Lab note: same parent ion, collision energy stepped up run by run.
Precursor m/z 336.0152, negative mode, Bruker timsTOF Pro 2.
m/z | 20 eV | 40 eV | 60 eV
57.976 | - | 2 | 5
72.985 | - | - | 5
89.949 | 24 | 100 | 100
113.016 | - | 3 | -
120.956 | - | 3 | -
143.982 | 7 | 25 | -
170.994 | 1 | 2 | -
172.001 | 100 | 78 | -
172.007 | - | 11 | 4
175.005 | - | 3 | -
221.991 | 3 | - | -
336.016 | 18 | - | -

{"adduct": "[M-H]-", "fragments": "172.001 C5H6N3S2-; 143.982 C4H4N2S2-", "formula": "C13H12ClN5S2", "smiles": "Clc1ccc2[nH]c(CSc3nnc(NC4CC4)s3)nc2c1"}
